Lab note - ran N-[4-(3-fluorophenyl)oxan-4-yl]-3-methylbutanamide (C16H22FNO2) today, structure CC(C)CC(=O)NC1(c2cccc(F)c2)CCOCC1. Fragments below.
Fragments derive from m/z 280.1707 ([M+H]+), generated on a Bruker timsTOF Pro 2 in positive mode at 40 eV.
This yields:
m/z 102.092(1.00) / 109.045(0.72) / 123.060(0.22) / 129.070(0.15) / 135.061(0.16) / 149.077(0.70) / 151.064(0.10)
